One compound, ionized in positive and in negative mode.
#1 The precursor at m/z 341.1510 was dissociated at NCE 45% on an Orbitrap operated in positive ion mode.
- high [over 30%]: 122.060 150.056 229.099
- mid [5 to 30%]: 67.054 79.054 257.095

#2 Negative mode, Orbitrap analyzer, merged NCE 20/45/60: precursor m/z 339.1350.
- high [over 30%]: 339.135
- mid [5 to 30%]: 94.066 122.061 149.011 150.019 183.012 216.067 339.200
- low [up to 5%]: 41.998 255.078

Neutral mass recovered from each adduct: 340.1437 from 341.1510 as [M+H]+, 340.1423 from 339.1350 as [M-H]-.
Question: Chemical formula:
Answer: C19H20N2O4
Question: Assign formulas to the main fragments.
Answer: from the [M+H]+ precursor, 229.099 C13H13N2O2+; 150.056 C8H8NO2+; 122.060 C7H8NO+; 67.054 C5H7+
Question: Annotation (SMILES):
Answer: c1cc2c(cc1NC(=O)c1cc(CC)[nH]c(=O)c1)OC1(CCCC1)O2
